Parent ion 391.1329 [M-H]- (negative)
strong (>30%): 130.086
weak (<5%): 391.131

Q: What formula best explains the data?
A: C19H24N2O5S
Q: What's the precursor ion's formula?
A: C19H23N2O5S-
Q: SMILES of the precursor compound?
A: COc1cccc(-c2nc(CC(=O)NC(CC(C)C)C(=O)O)cs2)c1OC
Q: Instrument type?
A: Orbitrap ID-X
Q: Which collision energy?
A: NCE 30%
